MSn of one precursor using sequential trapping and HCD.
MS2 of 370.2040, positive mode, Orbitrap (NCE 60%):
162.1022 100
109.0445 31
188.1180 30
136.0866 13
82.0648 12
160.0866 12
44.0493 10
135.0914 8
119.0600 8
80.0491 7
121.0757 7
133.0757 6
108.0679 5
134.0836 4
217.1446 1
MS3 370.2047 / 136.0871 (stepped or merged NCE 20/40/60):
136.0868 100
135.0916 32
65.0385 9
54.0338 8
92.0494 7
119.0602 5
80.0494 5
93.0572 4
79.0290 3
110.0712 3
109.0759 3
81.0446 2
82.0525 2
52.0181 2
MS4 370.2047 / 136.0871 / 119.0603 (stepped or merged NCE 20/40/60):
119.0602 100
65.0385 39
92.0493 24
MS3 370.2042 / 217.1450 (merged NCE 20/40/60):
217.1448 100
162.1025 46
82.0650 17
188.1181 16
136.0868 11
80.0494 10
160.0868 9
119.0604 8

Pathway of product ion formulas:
C20H25FN5O+, minus C13H15FN2O gives C7H10N3+, minus H3N gives C7H7N2+
C20H25FN5O+, minus C8H8FNO gives C12H17N4+
Q: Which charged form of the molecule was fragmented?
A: [M+H]+
Q: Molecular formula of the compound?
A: C20H24FN5O
Q: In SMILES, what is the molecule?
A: O=C(CN1CCN(c2ccc(C3CC3)nn2)CC1)NCc1ccc(F)cc1
